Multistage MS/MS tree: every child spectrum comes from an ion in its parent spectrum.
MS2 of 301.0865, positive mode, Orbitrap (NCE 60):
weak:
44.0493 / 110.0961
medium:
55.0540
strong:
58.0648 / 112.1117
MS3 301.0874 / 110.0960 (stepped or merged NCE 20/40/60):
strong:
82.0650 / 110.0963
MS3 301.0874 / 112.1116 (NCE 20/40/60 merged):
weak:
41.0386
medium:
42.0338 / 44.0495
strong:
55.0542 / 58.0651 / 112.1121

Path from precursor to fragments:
C14H19Cl2N2O+, minus C7H7Cl2NO gives C7H12N+
C14H19Cl2N2O+, minus C7H5Cl2NO gives C7H14N+
Q: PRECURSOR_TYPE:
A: [M+H]+
Q: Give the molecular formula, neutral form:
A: C14H18Cl2N2O
Q: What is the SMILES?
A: O=C(CN1CCCCCC1)Nc1cc(Cl)cc(Cl)c1
